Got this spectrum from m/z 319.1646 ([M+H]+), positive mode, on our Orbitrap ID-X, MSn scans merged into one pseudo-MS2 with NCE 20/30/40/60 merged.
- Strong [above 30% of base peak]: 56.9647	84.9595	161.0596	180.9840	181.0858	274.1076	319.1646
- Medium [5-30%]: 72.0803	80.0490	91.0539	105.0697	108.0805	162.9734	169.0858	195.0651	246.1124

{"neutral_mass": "318.1580", "formula": "C17H22N2O4", "rdbe": "8", "smiles": "C(=NNC(=O)c1cc(OC)c(OC)c(OC)c1)C1CC=CCC1"}
